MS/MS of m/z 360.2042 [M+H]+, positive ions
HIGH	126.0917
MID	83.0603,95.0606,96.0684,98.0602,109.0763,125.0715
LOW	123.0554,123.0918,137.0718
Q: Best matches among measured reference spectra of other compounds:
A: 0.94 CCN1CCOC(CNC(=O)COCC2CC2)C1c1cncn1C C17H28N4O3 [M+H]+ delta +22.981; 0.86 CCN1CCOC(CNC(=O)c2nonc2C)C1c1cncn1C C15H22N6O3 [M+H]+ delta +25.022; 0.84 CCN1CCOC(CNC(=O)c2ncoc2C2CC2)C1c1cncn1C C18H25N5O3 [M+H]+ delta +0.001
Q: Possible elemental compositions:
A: C18H25N5O3 (+3.3 ppm), C18H25F4N3 (-4.3 ppm), C18H28ClF2N3 (+8.2 ppm); 40 CHNOPSFCl formulas within 10 ppm
Q: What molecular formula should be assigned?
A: C18H25N5O3
Q: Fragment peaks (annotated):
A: 126.0917 C7H12NO+; 98.0602 C5H8NO+; 83.0603 C4H7N2+
Q: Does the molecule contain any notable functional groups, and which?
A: amide; tertiary amine; morpholine; imidazole
Q: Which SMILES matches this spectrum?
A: CCN1CCOC(CNC(=O)c2conc2C2CC2)C1c1cncn1C
Q: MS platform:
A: Bruker timsTOF Pro 2
Q: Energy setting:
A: 60 eV
Q: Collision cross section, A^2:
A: 186.9
